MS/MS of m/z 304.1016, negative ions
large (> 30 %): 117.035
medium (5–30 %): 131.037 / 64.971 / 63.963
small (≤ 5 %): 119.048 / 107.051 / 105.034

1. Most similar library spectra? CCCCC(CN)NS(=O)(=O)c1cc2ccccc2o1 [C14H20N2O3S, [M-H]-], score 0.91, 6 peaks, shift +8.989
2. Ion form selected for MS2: [M-H]-
3. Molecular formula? C16H19NO3S
4. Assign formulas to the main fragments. 117.035 C8H5O-; 64.971 HO2S-; 63.963 O2S-
5. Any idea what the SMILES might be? O=S(=O)(NCC1CC1C1CCC1)c1cc2ccccc2o1
6. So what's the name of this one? rac-N-{[(1R,2S)-2-cyclobutylcyclopropyl]methyl}-1-benzofuran-2-sulfonamide
7. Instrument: Bruker timsTOF Pro 2
8. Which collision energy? 60 eV
9. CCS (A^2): 175.2
